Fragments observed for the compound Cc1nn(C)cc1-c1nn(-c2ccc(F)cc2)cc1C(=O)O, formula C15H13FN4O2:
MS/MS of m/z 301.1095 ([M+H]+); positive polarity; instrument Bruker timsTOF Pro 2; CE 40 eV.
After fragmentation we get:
strong (>30%): 95.0304 [C6H4F+] 122.0409 134.0720 162.0672 283.0996 [C15H12FN4O+]
medium (5-30%): 120.0566 148.0567 227.0987 228.0957 255.1052 [C14H12FN4+] 268.0762 [C14H9FN4O+]
weak (<5%): 93.0456 187.0667 199.0671 219.0574 239.0763 240.0803 256.0889 266.0730 [C15H9FN3O+] 267.0690 [C14H8FN4O+]
Ion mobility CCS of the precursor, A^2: 171.5
